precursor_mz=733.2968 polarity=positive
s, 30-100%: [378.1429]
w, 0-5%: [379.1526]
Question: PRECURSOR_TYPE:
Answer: [2M+Na]+
Question: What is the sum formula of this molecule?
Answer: C19H21N3O4
Question: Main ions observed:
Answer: 378.1429 C19H21N3NaO4+
Question: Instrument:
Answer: Bruker timsTOF Pro 2
Question: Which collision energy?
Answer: 20 eV
Question: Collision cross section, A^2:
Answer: 263.2
